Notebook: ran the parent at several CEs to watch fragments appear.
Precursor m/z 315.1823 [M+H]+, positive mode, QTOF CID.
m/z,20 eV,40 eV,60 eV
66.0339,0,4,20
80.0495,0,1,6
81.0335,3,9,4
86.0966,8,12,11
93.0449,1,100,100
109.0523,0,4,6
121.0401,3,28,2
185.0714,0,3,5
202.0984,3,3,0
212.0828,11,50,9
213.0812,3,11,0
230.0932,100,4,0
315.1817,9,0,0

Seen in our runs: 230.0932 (C12H12N3O2+) tops the low-energy scan, 93.0449 (C5H5N2+) tops the high-energy scan.
1. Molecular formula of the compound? C17H22N4O2
2. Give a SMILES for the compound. Cc1cnc(C(=O)NCC(c2ccco2)N2CCCCC2)cn1
3. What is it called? N-[2-(furan-2-yl)-2-(piperidin-1-yl)ethyl]-5-methylpyrazine-2-carboxamide
